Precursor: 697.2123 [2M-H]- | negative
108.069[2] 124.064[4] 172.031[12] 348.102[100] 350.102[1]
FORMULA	C16H19N3O4S
FRAGMENTS	348.102 C16H18N3O4S-
SMILES	CC(C)c1nc(S(=O)(=O)N2CCCc3cc(C(=O)O)ccc32)c[nH]1
INSTRUMENT	Bruker timsTOF Pro 2
COLLISION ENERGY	20/40/60 eV combined
CCS	245.9
